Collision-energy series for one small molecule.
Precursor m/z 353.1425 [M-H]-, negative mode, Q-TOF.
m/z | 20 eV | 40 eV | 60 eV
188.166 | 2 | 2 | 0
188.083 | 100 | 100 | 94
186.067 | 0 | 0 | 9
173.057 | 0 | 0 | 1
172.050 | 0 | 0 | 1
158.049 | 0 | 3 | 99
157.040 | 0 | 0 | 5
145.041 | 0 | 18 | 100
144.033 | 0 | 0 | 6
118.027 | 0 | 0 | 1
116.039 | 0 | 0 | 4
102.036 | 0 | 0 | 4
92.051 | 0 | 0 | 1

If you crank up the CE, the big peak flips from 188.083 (C10H10N3O-) to 145.041 (C8H5N2O-).
Formula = C19H19FN4O2
Smiles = c1(F)ccc(CCNC(=O)N(C)Cc2nc3ccccc3c(=O)[nH]2)cc1
